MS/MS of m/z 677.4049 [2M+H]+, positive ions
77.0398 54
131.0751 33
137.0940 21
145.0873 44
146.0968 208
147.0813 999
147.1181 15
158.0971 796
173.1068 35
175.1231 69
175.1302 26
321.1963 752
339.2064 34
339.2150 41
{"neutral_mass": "338.1994", "formula": "C21H26N2O2", "groups": "amide, alcohol, benzene ring, pyridine, piperidine", "smiles": "CC(C)c1ccc(C(=O)N2CCC(O)(Cc3ccccn3)CC2)cc1", "instrument": "Bruker timsTOF Pro 2", "collision_energy": "60 eV", "ccs": "277.9"}
